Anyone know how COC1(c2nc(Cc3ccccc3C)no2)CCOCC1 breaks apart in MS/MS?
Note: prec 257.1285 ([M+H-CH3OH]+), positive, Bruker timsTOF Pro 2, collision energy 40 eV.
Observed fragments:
m/z 77.0396,"18"(C6H5+) 83.0491,"7"(C5H7O+) 103.0547,"29"(C8H7+) 105.0703,"100"(C8H9+) 117.0571,"8" 130.0656,"78" 131.0727,"44" 143.0861,"6" 157.0771,"6"(C10H9N2+) 167.0727,"10" 169.0767,"5"(C11H9N2+) 170.0959,"5" 171.0930,"6"(C11H11N2+) 183.0924,"14"(C12H11N2+) 184.0989,"8"(C12H12N2+) 193.0772,"22"(C13H9N2+) 212.0941,"11"(C13H12N2O+).
Ion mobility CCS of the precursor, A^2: 166.2
